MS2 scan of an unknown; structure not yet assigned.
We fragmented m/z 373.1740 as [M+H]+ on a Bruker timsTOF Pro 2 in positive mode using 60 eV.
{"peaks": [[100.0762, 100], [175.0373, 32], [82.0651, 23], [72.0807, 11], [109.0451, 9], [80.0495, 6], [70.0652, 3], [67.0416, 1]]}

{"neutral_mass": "372.1661", "precursor_ion": "C18H24F3N2O3+", "formula": "C18H23F3N2O3", "rdbe": "7", "smiles": "CC1OCCNC1C(=O)NCC1(c2cccc(OC(F)(F)F)c2)CCC1"}
